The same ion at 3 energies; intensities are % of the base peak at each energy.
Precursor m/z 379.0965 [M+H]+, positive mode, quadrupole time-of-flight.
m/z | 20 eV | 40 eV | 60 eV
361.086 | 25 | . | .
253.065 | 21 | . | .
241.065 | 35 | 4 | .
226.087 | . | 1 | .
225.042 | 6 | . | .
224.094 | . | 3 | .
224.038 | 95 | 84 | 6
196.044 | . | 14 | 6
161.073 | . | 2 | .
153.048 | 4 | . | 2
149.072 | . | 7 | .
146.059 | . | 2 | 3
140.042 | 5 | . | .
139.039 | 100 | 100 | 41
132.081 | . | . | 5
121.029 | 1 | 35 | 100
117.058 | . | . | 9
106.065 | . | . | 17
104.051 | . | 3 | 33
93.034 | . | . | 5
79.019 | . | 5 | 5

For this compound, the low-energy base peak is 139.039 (C7H7O3+) and the high-energy base peak is 121.029 (C7H5O2+).
Question: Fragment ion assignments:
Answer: 361.086 C17H17N2O5S+; 253.065 C11H13N2O3S+; 241.065 C10H13N2O3S+; 224.038 C10H10NO3S+; 196.044 C9H10NO2S+; 139.039 C7H7O3+; 121.029 C7H5O2+; 106.065 C7H8N+
Question: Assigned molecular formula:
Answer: C17H18N2O6S
Question: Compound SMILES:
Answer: Cc1oc(CNC(=O)c2cccc(N3CCCS3(=O)=O)c2)cc1C(=O)O
